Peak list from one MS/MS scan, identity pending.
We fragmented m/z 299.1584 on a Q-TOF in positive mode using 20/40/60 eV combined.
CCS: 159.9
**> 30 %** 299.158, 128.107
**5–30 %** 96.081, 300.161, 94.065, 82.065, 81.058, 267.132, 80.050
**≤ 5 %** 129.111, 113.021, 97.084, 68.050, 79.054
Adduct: [M+H]+
Formula: C12H21F3N2O3
Rdbe: 2
Smiles: FC(F)(F)COCC(=O)N(C)CC1CC(OC)CN1C
